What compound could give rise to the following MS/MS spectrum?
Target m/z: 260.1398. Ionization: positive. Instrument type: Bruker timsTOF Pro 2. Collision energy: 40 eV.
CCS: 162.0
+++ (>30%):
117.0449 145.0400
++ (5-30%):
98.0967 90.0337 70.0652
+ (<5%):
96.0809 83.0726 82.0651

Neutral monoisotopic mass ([M+H]+): 260.1398 - 1.0073 = 259.1325 Da
Note: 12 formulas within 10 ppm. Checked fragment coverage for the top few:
C7H17N9S -0.9 ppm, 62%
C14H17N3O2 +1.7 ppm, 100%
C12H22NO3P -4.7 ppm, 95%
C13H22ClNO2 -5.3 ppm, 95%
C7H14FN9O +7.7 ppm, 62%
Top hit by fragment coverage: C14H17N3O2 [+1.7 ppm, RDBE 8]
Candidate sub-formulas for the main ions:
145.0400 C8H5N2O+, loss of C6H13NO
117.0449 C7H5N2+, loss of C7H13NO2
98.0967 C6H12N+, loss of C8H6N2O2
90.0337 C6H4N+, loss of C8H14N2O2
70.0652 C4H8N+, loss of C10H10N2O2; pyrrolinium (proline/pyrrolidine immonium)
Suggested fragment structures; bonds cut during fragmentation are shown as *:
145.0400 *C(=O)c1ccn2cncc2c1
117.0449 *c1ccn2cncc2c1
98.0967 *CC1CCN(C)C1
Result: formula C14H17N3O2, SMILES CN1CCC(COC(=O)c2ccn3cncc3c2)C1
